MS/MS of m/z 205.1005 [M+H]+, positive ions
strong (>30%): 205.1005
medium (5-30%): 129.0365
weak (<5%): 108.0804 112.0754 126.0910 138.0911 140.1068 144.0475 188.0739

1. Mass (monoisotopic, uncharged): 204.0932
2. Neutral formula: C8H16N2O2S
3. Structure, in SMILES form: N=S1(=O)CCC2(CC1)CNCCO2
4. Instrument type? Orbitrap ID-X
5. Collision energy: NCE 20
